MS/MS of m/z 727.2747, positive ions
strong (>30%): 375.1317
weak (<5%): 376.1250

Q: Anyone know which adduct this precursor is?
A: [2M+Na]+
Q: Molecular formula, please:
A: C20H20N2O4
Q: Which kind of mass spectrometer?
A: Bruker timsTOF Pro 2
Q: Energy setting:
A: 20 eV
Q: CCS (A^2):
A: 257.8
